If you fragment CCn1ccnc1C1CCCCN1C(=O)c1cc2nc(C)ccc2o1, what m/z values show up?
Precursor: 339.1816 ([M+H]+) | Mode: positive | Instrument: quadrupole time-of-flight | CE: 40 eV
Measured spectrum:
- Intense: 160.040 [C9H6NO2+],163.123 [C10H15N2+]
- Moderate: 97.076 [C5H9N2+],134.061 [C8H8NO+],135.092 [C8H11N2+],206.129 [C11H16N3O+],339.182 [C19H23N4O2+]
- Faint: 104.050 [C7H6N+],107.061 [C6H7N2+],109.076 [C6H9N2+],111.092 [C6H11N2+],121.076 [C7H9N2+],161.108 [C10H13N2+],270.124
